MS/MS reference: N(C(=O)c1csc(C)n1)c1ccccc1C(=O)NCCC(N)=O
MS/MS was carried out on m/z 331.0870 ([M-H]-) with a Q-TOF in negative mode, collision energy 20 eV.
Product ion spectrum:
TALL [> 30 %]: 242.040 [C12H8N3OS-], 260.050 [C12H10N3O2S-], 331.087 [C15H15N4O3S-]
MEDIUM [5–30 %]: 161.035 [C8H5N2O2-], 226.062, 232.073 [C11H10N3O3-]
SHORT [≤ 5 %]: 214.062 [C11H8N3O2-]
CCS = 175.1
